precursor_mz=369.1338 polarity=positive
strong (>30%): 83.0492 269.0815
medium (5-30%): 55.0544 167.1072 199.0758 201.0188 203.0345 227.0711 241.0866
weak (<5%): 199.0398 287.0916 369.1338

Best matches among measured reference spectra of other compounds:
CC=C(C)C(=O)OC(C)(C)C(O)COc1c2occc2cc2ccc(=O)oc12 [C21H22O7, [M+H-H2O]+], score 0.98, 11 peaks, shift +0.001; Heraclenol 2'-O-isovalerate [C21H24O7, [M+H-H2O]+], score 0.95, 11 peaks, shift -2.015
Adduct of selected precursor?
[M+H-H2O]+
Formulas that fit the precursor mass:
C21H22O7 (+1.4 ppm), C13H23F5O7 (+1.8 ppm), C16H29Cl2FN2OS (+2.4 ppm), C22H21ClF2N2 (+2.5 ppm); 63 CHNOPSFCl formulas within 5 ppm
Give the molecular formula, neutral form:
C21H22O7
Q: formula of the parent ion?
C21H21O6+
Which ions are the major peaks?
269.0815 C16H13O4+; 241.0866 C15H13O3+; 227.0711 C14H11O3+; 203.0345 C11H7O4+; 201.0188 C11H5O4+; 167.1072 C10H15O2+; 83.0492 C5H7O+; 55.0544 C4H7+
Structure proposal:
CC=C(C)C(=O)OC(COc1c2occc2cc2ccc(=O)oc12)C(C)(C)O
Molecule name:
Tomasin
Which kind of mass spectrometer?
Orbitrap ID-X
Energy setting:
NCE 20
